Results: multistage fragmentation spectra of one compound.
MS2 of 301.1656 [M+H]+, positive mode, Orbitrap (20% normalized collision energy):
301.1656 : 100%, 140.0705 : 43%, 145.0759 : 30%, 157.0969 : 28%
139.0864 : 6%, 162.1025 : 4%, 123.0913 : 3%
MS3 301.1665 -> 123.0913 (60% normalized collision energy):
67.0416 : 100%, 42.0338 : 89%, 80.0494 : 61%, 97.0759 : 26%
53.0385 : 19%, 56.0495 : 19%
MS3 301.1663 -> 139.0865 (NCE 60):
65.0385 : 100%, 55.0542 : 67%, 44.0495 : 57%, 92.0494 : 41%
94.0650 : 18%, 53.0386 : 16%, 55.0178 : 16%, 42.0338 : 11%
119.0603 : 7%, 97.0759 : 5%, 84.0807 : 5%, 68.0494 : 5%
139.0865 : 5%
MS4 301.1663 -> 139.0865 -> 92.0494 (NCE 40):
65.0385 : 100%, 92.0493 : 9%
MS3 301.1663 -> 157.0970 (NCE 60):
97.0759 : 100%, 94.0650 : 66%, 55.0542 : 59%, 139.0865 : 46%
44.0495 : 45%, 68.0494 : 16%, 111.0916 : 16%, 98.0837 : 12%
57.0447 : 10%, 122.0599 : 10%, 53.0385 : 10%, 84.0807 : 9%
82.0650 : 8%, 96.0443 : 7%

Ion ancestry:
C16H21N4O2+ -(C9H10N2O2)-> C7H11N2+
C16H21N4O2+ -(C9H10N2O)-> C7H11N2O+ -(CH5NO)-> C6H6N+
C16H21N4O2+ -(C9H8N2)-> C7H13N2O2+
formula	C16H20N4O2
smiles	CC(NC(=O)C1CCN(C)C(=O)C1)c1nc2ccccc2[nH]1
